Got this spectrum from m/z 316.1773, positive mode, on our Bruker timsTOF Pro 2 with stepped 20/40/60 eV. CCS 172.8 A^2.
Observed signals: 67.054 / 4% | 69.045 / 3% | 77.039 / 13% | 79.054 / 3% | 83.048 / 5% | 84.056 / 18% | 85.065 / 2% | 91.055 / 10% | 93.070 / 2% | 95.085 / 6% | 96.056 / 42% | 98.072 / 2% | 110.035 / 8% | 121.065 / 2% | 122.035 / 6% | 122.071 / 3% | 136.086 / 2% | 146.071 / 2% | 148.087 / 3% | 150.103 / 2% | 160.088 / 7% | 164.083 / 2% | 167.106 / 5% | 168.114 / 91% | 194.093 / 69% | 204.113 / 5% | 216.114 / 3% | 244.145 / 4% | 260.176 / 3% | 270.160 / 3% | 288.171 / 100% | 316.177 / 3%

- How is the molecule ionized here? [M+H]+
- Exact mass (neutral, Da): 315.1695
- Can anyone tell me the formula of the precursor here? C16H22N5O2+
- Top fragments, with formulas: 288.171 C16H22N3O2+; 194.093 C9H12N3O2+; 168.114 C8H14N3O+; 96.056 C4H6N3+; 84.056 C3H6N3+
- Write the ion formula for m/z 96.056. C4H6N3+
- Losses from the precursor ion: N2 (nitrogen) to 288.171
- Assigned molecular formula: C16H21N5O2
- Ring/double-bond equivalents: 9
- Structural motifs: amide; pyrazole; alkyne
- Compound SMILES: C#CCCC1(CCC(=O)Nc2ccnn2CC2CCOC2)N=N1
